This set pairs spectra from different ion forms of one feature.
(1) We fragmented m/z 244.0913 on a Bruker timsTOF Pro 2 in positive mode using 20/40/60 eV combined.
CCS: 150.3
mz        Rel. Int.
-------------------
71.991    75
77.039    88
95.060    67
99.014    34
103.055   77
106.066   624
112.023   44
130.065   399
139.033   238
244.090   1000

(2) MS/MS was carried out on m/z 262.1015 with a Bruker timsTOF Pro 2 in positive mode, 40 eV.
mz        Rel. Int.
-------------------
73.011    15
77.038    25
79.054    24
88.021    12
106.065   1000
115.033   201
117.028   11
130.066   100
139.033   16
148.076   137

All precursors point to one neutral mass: 261.0946 from 244.0913 as [M+H-H2O]+; 261.0942 from 262.1015 as [M+H]+.
Q: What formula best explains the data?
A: C13H15N3OS
Q: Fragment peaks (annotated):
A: from the [M+H]+ precursor, 148.076 C9H10NO+, 130.066 C9H8N+, 115.033 C4H7N2S+, 106.065 C7H8N+
Q: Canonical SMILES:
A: c1(C)cnc(NCc2ccccc2NC(C)=O)s1
Q: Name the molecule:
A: N-(2-{[(5-methyl-1,3-thiazol-2-yl)amino]methyl}phenyl)acetamide
